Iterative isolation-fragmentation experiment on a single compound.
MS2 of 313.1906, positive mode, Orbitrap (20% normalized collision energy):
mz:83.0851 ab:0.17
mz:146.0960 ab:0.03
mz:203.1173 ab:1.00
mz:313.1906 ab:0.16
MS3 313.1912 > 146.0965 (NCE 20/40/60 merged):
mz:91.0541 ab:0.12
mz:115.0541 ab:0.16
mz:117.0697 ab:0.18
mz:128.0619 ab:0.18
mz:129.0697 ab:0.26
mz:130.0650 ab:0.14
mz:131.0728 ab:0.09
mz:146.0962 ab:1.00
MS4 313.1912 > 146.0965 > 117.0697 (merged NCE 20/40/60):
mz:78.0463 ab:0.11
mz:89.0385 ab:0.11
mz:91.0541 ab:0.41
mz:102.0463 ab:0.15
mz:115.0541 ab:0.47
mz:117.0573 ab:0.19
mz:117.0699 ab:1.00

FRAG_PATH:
C19H25N2O2+ -(C9H13NO2)-> C10H12N+ -(CH3N)-> C9H9+
- The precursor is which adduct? [M+H]+
- Which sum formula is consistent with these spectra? C19H24N2O2
- Which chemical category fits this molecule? Organoheterocyclic compounds / Tetrahydroisoquinolines
- Structure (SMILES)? O=C(C1CCCCC1)N1CC(=O)N2CCc3ccccc3C2C1
- Annotated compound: Praziquantel
